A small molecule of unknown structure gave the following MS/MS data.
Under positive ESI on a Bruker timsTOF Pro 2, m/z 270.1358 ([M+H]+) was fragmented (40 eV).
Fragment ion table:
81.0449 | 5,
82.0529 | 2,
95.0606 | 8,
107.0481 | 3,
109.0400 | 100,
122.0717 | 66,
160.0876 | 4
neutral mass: 269.1277
precursor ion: C14H16N5O+
fragments: 160.0876 C9H10N3+; 122.0717 C6H8N3+; 109.0400 C5H5N2O+; 81.0449 C4H5N2+
formula: C14H15N5O
rdbe: 10
groups: amide; benzene ring; imidazole; pyrazole
smiles: CN(C(=O)c1ccnn1C)c1nc2ccccc2n1C
